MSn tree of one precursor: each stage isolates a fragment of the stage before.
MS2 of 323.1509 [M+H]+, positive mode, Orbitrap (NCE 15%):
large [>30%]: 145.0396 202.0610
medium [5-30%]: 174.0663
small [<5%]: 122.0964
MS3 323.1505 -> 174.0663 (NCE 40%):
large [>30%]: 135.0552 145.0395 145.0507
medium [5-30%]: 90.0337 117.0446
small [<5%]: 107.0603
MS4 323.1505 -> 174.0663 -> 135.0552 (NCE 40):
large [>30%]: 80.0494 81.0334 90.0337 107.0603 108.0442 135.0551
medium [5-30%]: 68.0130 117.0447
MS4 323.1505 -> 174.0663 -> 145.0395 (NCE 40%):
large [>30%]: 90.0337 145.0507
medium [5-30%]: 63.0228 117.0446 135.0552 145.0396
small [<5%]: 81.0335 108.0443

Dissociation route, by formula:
C18H19N4O2+ -(C9H11NO)-> C9H8N3O+ -(C2HN)-> C7H7N2O+
C18H19N4O2+ -(C9H11NO)-> C9H8N3O+ -(CH3N)-> C8H5N2O+
What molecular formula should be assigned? C18H18N4O2
Title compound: N-(2,6-dimethylphenyl)-2-[(1H-indazol-5-yl)formamido]acetamide
Predicted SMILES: Cc1cccc(C)c1NC(=O)CNC(=O)c1ccc2[nH]ncc2c1
